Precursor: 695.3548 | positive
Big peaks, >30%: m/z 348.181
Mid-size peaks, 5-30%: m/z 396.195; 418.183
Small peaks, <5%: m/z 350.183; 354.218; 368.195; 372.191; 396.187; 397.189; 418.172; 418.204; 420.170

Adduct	[2M+H]+
Formula	C19H25NO5
Fragments	348.181 C19H26NO5+
Rdbe	8
Instrument	Bruker timsTOF Pro 2
Collision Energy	20 eV
Ccs	269.1
